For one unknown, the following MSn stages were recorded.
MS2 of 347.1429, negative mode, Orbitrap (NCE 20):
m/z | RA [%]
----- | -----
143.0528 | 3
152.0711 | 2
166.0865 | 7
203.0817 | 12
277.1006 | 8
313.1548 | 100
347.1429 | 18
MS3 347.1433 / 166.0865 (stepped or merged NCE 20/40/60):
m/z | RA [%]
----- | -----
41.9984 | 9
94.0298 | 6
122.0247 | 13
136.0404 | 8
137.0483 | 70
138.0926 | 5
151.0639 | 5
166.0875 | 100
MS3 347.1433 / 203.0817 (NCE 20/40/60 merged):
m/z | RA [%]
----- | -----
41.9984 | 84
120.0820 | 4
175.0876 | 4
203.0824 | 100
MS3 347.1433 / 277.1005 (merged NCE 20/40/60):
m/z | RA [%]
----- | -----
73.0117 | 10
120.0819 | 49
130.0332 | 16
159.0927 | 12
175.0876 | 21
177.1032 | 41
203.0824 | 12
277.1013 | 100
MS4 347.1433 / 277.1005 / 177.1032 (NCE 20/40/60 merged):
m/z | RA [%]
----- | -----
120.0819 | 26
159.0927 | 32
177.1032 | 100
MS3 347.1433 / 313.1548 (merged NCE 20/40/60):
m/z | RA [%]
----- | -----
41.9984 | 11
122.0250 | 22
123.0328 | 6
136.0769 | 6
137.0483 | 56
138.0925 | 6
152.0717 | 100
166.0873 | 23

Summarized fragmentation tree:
C18H23N2O3S-, minus C9H11NOS gives C9H12NO2-
C18H23N2O3S-, minus C7H12OS gives C11H11N2O2-
C18H23N2O3S-, minus C4H6O gives C14H17N2O2S-, minus C4H4OS gives C10H13N2O-
C18H23N2O3S-, minus H2S gives C18H21N2O3-
Adduct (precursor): [M-H]-. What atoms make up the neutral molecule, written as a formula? C18H24N2O3S. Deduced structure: CCC1SC(CC)C(=O)N(CC(=O)Nc2cccc(C)c2C)C1=O.
